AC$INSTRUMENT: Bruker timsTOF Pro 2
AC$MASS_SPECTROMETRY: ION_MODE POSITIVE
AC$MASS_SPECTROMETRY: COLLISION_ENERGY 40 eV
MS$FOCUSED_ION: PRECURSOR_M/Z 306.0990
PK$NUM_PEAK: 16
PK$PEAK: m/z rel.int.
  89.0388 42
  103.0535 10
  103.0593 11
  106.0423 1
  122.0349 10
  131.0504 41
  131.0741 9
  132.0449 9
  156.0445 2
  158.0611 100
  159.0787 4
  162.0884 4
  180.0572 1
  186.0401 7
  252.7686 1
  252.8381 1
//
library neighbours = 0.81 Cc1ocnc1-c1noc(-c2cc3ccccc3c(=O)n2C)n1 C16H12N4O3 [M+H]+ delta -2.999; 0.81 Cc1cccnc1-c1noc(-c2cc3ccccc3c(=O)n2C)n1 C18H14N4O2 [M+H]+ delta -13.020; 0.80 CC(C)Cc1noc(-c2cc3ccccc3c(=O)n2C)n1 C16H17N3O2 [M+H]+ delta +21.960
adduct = [M+H]+
neutral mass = 305.0913
formula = C16H11N5O2
smiles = Cn1c(-c2nc(-c3ccncn3)no2)cc2ccccc2c1=O
